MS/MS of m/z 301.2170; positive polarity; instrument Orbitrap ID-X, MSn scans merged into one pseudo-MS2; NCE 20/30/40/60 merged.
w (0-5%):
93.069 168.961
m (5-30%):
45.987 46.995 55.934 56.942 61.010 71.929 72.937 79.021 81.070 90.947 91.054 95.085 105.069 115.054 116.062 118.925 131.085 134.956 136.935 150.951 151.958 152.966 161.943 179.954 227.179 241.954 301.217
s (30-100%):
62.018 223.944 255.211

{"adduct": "[M+H-H2O]+", "formula": "C20H30O3", "precursor_ion": "C20H29O2+", "class": "Prenol lipids", "groups": "lactone; alcohol", "smiles": "C12CCC3C(CCC4C5(C)CCCC34COC5=O)(C1)CC2(C)O", "name": "Tripterifordin", "main_genus": "Tripterygium"}
